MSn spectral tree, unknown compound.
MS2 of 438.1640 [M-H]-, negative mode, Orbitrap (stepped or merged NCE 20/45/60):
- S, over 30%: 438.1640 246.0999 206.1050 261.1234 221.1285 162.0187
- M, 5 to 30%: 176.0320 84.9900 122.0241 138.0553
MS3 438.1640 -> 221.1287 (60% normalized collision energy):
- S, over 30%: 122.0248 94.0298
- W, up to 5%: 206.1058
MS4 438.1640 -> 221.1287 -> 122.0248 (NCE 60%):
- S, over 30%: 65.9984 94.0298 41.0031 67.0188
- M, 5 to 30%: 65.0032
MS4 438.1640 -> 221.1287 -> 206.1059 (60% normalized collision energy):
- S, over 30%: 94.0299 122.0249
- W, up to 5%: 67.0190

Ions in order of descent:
C21H23F3N3O4- -(C9H6F3NO2)-> C12H17N2O2- -(C6H13N)-> C6H4NO2-
C21H23F3N3O4- -(C9H6F3NO2)-> C12H17N2O2- -(CH3)-> C11H14N2O2-
Determine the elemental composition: C21H24F3N3O4
Structural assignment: COc1cn(CC(=O)Nc2ccc(OC(F)(F)F)cc2)c(CN2CCCCC2)cc1=O
